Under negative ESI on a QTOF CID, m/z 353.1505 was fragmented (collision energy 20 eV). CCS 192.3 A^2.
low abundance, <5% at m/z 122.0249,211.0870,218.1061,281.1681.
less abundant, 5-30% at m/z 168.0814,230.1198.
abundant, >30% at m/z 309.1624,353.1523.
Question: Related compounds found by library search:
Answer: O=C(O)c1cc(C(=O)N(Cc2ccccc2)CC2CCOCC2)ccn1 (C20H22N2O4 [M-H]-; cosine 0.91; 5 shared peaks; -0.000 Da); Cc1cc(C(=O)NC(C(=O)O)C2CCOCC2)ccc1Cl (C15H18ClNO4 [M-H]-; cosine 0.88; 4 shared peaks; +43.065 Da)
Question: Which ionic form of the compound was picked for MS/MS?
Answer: [M-H]-
Question: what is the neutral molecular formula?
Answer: C20H22N2O4
Question: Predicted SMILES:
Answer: O=C(O)c1ccnc(C(=O)N(Cc2ccccc2)CC2CCOCC2)c1
